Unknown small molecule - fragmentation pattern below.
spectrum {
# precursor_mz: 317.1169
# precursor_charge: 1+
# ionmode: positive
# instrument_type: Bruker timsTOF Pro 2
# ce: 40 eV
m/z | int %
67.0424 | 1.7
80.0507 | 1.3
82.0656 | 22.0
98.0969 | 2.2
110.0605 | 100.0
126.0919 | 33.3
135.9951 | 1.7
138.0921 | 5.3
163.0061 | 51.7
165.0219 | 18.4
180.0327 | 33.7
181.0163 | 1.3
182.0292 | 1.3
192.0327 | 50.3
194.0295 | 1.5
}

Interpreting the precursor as [M+H]+ gives M = 317.1169 - 1.0073, i.e. 316.1096 Da.
Considering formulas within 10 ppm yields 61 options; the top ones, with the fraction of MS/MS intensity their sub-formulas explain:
C11H14F2N6O3 +0.2 ppm, 100%
C12H18FN4O3P -1.4 ppm, 100%
C16H17ClN4O +1.7 ppm, 99%
C15H17N4O2P +2.2 ppm, 100%
C14H13FN6O2 +3.9 ppm, 100%
Both C16H17ClN4O and C11H14F2N6O3 annotate the same product ions, yet the formula is C16H17ClN4O (+1.7 ppm, RDBE 10).
Peak-by-peak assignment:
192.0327 C9H7ClN3+, loss of C7H11NO
180.0327 C8H7ClN3+, loss of C8H11NO
163.0061 C8H4ClN2+, loss of C8H14N2O
126.0919 C7H12NO+, loss of C9H6ClN3
110.0605 C6H8NO+, loss of C10H10ClN3
Likely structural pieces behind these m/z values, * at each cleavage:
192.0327 *CNc1cnc2cc(Cl)ccc2n1
180.0327 *Nc1cnc2cc(Cl)ccc2n1
163.0061 *c1cnc2cc(Cl)ccc2n1
126.0919 *c1c(CC)noc1CC
Confirmed: CCc1noc(CC)c1CNc1cnc2cc(Cl)ccc2n1 (C16H17ClN4O).
